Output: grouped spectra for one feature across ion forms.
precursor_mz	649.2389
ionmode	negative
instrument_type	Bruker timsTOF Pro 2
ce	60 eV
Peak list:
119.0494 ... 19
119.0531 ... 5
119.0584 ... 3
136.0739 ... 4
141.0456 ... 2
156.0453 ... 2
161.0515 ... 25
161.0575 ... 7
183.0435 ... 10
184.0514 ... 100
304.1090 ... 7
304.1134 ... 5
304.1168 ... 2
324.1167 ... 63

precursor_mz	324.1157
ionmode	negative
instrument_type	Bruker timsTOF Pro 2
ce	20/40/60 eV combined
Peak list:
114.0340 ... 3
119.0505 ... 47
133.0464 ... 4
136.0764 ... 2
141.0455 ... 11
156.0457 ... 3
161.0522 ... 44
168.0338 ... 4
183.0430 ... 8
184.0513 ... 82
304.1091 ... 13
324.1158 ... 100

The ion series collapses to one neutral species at 325.1231 from 649.2389 as [2M-H]-; 325.1230 from 324.1157 as [M-H]-.
Suggest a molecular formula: C18H16FN3O2. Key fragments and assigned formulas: from the [2M-H]- precursor, 304.1090 C18H14N3O2-, 184.0514 C10H6N3O-, 161.0515 C9H6FN2-. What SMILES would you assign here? CC(NC(=O)c1c[nH]nc1-c1ccccc1F)c1cccc(O)c1.
